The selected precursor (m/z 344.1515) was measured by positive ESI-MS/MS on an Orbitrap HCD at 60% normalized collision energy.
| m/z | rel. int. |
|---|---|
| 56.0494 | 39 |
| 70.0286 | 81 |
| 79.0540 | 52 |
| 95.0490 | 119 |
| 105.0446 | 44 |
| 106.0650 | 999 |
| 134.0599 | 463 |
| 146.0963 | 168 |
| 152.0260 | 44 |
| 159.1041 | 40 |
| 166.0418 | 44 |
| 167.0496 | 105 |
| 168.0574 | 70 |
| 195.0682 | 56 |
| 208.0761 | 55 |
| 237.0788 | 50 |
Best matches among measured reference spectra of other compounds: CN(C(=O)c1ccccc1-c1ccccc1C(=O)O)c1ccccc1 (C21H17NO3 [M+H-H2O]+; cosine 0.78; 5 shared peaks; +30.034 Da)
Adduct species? [M+H]+
Elemental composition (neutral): C19H22ClN3O
Peak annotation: 237.0788 C12H14ClN2O+; 195.0682 C10H12ClN2+; 168.0574 C9H11ClN+; 146.0963 C10H12N+; 134.0599 C8H8NO+; 106.0650 C7H8N+; 79.0540 C6H7+; 70.0286 C3H4NO+
Inferred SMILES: Cc1ccc(N2CCN(C(=O)N(C)c3ccccc3)CC2)cc1Cl
